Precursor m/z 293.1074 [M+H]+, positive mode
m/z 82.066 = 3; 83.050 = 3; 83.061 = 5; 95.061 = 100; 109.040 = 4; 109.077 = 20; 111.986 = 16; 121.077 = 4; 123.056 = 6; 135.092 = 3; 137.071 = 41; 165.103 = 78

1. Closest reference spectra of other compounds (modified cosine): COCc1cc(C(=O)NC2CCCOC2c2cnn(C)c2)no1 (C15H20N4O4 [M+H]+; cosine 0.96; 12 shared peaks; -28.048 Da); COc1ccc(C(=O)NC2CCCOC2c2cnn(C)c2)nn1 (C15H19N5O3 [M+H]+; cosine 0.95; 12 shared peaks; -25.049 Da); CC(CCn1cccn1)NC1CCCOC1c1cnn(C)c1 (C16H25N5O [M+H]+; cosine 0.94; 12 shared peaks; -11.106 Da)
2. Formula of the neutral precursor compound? C13H16N4O2S
3. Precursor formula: C13H17N4O2S+
4. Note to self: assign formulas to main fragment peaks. 165.103 C9H13N2O+, 137.071 C7H9N2O+, 95.061 C5H7N2+
5. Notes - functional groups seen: amide, pyrazole, thiazole
6. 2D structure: O1CCCC(NC(=O)c2cscn2)C1c1cnn(C)c1
7. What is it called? N-[(2R,3S)-2-(1-methyl-1H-pyrazol-4-yl)oxan-3-yl]-1,3-thiazole-4-carboxamide
8. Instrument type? Bruker timsTOF Pro 2
9. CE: 40 eV
10. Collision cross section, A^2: 166.3
